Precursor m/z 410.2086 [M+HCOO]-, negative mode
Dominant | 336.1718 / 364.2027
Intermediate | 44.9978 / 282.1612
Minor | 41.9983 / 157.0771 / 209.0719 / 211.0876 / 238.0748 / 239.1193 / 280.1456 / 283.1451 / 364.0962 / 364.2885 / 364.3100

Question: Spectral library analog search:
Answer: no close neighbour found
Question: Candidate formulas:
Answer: C22H27N3O2 (+0.2 ppm), C16H33Cl2N5 (-2.5 ppm), C17H28ClN7 (+2.5 ppm), C12H28FN9OS (-4.8 ppm); 18 CHNOPSFCl formulas within 5 ppm
Question: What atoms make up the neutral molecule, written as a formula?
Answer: C22H27N3O2
Question: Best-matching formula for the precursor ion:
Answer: C23H28N3O4-
Question: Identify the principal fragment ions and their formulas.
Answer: 364.2027 C22H26N3O2-, 336.1718 C20H22N3O2-, 282.1612 C17H20N3O-
Question: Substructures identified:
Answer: amide; benzene ring; pyridine
Question: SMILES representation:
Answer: C1CCC1C(=O)Nc1cc(C(=O)N2CCCCCC2)c2ccc(C)nc2c1
Question: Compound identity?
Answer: N-[5-(AZEPANE-1-CARBONYL)-2-METHYLQUINOLIN-7-YL]CYCLOBUTANECARBOXAMIDE
Question: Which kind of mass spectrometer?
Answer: Orbitrap ID-X
Question: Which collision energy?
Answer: merged NCE 15/20/60
